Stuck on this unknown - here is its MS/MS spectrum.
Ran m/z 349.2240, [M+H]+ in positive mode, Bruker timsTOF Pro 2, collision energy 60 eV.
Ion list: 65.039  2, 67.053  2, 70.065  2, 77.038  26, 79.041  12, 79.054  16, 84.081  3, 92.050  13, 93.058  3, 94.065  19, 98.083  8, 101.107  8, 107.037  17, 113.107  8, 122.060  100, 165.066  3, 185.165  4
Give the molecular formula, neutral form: C18H28N4O3. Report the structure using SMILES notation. COc1cccc(CNC(=O)N2CCN(C3CCOCC3)CC2C)n1.
